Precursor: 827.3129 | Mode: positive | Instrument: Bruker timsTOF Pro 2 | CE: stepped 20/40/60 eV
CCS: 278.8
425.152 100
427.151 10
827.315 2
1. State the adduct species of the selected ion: [2M+Na]+
2. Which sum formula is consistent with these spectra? C21H26N2O4S
3. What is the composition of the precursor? C42H52N4NaO8S2+
